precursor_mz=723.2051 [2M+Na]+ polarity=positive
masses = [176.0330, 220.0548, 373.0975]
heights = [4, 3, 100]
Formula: C17H16F2N2O4
Precursor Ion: C34H32F4N4NaO8+
Groups: carboxylic acid, amide, benzene ring, aryl fluoride
Smiles: O=C(O)CCN(Cc1cccc(F)c1F)C(=O)c1cc(C2CC2)on1
Name: 3-[1-(5-cyclopropyl-1,2-oxazol-3-yl)-N-[(2,3-difluorophenyl)methyl]formamido]propanoic acid
Instrument: Bruker timsTOF Pro 2
Collision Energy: stepped 20/40/60 eV
Ccs: 261.8
